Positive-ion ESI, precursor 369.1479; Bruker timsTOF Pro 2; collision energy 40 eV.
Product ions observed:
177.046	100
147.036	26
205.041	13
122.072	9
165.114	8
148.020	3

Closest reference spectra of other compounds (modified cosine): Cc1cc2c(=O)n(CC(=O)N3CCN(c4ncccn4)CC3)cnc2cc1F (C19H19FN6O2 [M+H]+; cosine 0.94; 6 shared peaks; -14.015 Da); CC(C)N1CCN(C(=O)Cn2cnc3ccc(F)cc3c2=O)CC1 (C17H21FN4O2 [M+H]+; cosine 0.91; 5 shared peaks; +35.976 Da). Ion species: [M+H]+. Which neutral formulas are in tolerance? C18H17FN6O2 (+2.5 ppm), C19H26Cl2N2O (-4.3 ppm), C22H21FO4 (-4.8 ppm), C12H22F2N6O3S (-9.8 ppm); 99 CHNOPSFCl formulas within 10 ppm. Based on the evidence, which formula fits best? C18H17FN6O2. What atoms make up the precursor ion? C18H18FN6O2+. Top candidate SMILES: c1(F)cccc2ncn(CC(=O)N3CCN(c4ncccn4)CC3)c(=O)c12.
